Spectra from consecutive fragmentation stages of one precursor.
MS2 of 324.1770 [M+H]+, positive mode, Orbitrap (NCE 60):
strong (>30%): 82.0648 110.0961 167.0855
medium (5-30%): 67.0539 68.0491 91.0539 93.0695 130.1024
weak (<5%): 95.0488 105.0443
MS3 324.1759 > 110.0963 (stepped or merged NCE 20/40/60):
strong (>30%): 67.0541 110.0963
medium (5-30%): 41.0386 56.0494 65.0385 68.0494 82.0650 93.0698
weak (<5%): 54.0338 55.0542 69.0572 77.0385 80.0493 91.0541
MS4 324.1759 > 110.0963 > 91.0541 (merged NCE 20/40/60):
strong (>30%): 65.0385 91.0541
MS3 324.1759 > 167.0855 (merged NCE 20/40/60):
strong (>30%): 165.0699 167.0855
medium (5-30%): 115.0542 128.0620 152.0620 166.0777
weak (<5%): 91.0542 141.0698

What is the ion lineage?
C21H23FNO+ -(C14H11FO)-> C7H12N+ -(H5N)-> C7H7+
C21H23FNO+ -(C8H12FNO)-> C13H11+
Anyone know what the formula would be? C21H22FNO
Write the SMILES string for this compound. C12CCC(CC(F)C1)N2C(=O)Cc1ccc(-c2ccccc2)cc1
